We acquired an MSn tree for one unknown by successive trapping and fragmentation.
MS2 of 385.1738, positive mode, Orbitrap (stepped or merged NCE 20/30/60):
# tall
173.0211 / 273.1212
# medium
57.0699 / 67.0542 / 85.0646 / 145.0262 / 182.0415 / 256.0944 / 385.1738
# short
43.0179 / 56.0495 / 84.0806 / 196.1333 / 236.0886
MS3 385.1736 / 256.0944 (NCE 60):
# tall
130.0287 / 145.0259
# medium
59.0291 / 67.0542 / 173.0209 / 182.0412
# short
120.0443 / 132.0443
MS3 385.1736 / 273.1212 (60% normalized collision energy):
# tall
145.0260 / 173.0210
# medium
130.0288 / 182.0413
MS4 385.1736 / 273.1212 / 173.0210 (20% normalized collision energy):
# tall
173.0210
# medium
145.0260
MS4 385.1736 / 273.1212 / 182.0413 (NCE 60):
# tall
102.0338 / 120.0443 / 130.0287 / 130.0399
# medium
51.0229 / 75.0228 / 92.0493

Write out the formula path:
C19H24F3N2O3+, minus C6H11NO2 gives C13H13F3NO+
C19H24F3N2O3+, minus C6H8O2 gives C13H16F3N2O+, minus C5H12N2 gives C8H4F3O+
C19H24F3N2O3+, minus C6H8O2 gives C13H16F3N2O+, minus C4H10FN gives C9H6F2NO+
1. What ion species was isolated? [M+H]+
2. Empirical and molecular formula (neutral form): C19H23F3N2O3
3. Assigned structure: O=C(NC1CCN(C(=O)c2ccccc2C(F)(F)F)CC1)C1CCOCC1
